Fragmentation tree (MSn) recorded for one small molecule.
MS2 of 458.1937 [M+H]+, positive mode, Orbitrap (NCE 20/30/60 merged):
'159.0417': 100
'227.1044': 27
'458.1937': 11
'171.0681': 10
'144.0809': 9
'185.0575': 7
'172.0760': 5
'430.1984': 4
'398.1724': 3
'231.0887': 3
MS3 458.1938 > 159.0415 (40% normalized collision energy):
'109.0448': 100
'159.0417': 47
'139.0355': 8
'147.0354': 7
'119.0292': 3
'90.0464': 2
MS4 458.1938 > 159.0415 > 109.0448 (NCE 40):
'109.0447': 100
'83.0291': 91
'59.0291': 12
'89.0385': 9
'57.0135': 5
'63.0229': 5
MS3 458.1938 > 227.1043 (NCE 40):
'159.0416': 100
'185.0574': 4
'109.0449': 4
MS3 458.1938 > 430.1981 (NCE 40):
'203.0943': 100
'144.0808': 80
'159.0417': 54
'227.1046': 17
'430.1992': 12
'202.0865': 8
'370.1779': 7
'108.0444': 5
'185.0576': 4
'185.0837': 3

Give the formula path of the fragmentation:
C26H27F3NO3+ -(C18H21NO3)-> C8H6F3+ -(CF2)-> C7H6F+
C26H27F3NO3+ -(C13H13NO3)-> C13H14F3+
C26H27F3NO3+ -(CO)-> C25H27F3NO2+
1. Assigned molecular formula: C26H26F3NO3
2. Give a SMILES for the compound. C(C(=O)O)C1CCc2c1[nH]c1ccc(OCc3ccc(C4CCCC4)c(C(F)(F)F)c3)cc21
3. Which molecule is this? Etrasimod
